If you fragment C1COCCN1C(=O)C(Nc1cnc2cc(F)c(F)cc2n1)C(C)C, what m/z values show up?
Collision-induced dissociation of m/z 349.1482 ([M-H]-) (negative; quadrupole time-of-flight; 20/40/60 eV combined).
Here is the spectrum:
138.0161 Th, 11
165.0270 Th, 8
180.0382 Th, 5
219.0621 Th, 3
220.0333 Th, 28
234.0850 Th, 5
236.1001 Th, 4
247.0568 Th, 8
262.0812 Th, 49
306.0935 Th, 15
349.1487 Th, 100
